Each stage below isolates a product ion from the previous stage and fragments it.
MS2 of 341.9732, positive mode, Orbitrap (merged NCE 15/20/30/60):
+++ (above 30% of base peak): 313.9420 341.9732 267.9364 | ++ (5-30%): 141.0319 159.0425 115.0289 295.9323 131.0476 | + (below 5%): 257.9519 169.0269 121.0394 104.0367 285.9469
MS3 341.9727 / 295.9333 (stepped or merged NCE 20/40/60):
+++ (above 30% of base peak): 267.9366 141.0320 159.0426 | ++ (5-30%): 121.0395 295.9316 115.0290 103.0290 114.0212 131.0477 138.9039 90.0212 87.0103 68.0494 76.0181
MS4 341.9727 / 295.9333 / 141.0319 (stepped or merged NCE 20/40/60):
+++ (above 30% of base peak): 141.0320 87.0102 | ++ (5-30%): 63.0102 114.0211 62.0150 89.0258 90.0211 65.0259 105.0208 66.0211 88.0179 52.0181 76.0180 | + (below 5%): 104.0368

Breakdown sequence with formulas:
C11H9IN3O2+, minus C2H6O gives C9H3IN3O+, minus CIO gives C8H3N3+
ADDUCT: [M+H]+
FORMULA: C11H8IN3O2
SMILES: CCOC(=O)c1nc2c(C#N)cccn2c1I
